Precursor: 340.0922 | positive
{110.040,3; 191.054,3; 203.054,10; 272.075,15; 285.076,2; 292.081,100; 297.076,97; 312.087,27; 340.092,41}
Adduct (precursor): [M+H]+
Exact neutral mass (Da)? 339.0856
Which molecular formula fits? C13H9F4N7
The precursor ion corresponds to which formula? C13H10F4N7+
Name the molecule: N-[5-[1-(4-fluorophenyl)-1H-tetraazol-5-yl]-4-(trifluoromethyl)-2-pyrimidinyl]-N-methylamine
Proposed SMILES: CNc1ncc(-c2nnnn2-c2ccc(F)cc2)c(C(F)(F)F)n1
MS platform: Orbitrap ID-X
CE: NCE 20
